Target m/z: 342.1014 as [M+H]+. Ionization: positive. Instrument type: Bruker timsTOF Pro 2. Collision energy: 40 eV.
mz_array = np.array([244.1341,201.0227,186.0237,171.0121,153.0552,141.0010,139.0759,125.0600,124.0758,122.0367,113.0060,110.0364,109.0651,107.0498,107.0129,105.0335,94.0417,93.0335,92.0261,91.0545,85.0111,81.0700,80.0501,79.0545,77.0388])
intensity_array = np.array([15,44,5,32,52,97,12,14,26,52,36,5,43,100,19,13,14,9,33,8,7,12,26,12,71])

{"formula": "C15H19NO6S", "smiles": "COc1cccc(OC)c1S(=O)(=O)N1C2CCC1C(C(=O)O)C2"}
